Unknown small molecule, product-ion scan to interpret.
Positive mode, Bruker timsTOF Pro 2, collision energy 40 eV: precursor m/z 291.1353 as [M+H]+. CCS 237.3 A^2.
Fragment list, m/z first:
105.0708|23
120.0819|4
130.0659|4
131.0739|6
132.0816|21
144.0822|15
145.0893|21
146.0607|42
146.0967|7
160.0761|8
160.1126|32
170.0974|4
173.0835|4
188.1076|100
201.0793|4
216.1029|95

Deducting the [M+H]+ adduct from the precursor gives 291.1353 - 1.0073 = 290.1280 Da.
Formula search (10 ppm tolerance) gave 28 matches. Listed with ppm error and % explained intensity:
C13H15FN6O -3.8 ppm, 100%
C15H18N2O4 +4.7 ppm, 100%
C10H16F2N6O2 -7.8 ppm, 81%
C9H19N6O3P +8.3 ppm, 87%
C11H20FN4O2P -9.5 ppm, 81%
Parsimony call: C15H18N2O4 (+4.7 ppm, RDBE 8) beats C13H15FN6O, which covers the fragments equally but needs more heteroatom kinds.
Main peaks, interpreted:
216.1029 C13H14NO2+, loss of glycine (C2H5NO2)
188.1076 C12H14NO+, loss of C3H5NO3
160.1126 C11H14N+, loss of C4H5NO4
146.0607 C9H8NO+, loss of C6H11NO3
145.0893 C10H11N+, loss of C5H8NO4
132.0816 C9H10N+, loss of C6H9NO4
105.0708 C8H9+, loss of C7H10N2O4
Conclusion: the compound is Cc1cc(C)cc(N2CCC(C(=O)NCC(=O)O)C2=O)c1, formula C15H18N2O4.
